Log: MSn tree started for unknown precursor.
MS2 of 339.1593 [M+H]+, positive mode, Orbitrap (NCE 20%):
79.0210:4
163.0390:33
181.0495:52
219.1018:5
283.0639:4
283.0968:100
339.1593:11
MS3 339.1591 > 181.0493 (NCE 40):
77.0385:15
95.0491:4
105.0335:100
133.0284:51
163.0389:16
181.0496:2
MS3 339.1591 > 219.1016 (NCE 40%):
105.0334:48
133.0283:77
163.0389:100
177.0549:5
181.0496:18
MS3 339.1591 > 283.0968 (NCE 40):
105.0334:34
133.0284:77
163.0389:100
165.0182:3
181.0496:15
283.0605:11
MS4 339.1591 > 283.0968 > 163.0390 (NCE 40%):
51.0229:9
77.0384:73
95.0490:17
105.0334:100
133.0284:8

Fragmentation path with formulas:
C21H23O4+ -(C8H8O)-> C13H15O3+
C21H23O4+ -(C4H8)-> C17H15O4+ -(C8H8O)-> C9H7O3+
Elemental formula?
C21H22O4
Is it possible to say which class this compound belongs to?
Phenylpropanoids and polyketides / Linear 1,3-diarylpropanoids
Which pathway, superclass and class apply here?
Shikimates and Phenylpropanoids / Flavonoids / Chalcones
Suggested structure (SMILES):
COc1ccc(C(=O)C=Cc2ccc(O)cc2)c(O)c1CC=C(C)C
Identify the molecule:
4-Hydroxyderricin
